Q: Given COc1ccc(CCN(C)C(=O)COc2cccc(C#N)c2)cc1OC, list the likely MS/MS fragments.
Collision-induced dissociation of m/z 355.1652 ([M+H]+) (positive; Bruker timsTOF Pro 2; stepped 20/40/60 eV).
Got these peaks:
77.0390=5% C6H5+,79.0548=5% C6H7+,91.0546=5% C7H7+,103.0547=6% C8H7+,105.0704=8% C8H9+,107.0496=6% C7H7O+,118.0417=3% C8H6O+,119.0496=5% C8H7O+,120.0575=3% C8H8O+,121.0657=7% C8H9O+,133.0653=6% C9H9O+,134.0729=10% C9H10O+,135.0448=10% C8H7O2+,150.0683=28% C9H10O2+,165.0917=100% C10H13O2+,355.1658=14% C20H23N2O4+
CCS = 179.3
